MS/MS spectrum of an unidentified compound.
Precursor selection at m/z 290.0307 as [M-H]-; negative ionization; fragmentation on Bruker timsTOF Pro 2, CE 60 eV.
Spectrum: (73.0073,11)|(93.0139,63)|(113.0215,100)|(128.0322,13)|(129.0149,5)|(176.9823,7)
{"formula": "C11H11F2NO4S", "smiles": "O=C(O)C1CCN(S(=O)(=O)c2cc(F)cc(F)c2)C1"}
